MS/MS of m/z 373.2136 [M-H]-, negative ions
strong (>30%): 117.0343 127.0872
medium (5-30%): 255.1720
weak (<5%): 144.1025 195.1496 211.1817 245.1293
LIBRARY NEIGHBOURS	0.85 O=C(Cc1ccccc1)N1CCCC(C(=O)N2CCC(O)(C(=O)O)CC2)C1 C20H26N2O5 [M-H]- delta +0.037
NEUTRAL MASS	374.2206
FORMULA	C21H30N2O4
SMILES	CCC(CC)(CC(=O)O)NC(=O)C1CCCN(C(=O)Cc2ccccc2)C1
INSTRUMENT	Bruker timsTOF Pro 2
COLLISION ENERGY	40 eV
CCS	189.2
